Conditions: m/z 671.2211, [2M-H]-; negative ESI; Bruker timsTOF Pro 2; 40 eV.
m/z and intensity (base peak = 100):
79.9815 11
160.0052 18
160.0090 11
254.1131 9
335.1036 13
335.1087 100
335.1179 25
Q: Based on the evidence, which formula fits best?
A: C16H20N2O4S
Q: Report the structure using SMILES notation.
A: CCc1ccc(CC)c(NC(=O)c2cc(S(N)(=O)=O)c(C)o2)c1
